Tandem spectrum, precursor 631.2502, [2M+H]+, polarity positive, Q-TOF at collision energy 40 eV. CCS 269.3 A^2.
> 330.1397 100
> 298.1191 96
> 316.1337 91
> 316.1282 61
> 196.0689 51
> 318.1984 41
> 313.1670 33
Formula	C16H17N3O4
Groups	carboxylic acid, amide, methoxy, benzene ring, pyrazole
Smiles	COc1cc(NC(=O)c2cnn3c2CCCC3)ccc1C(=O)O
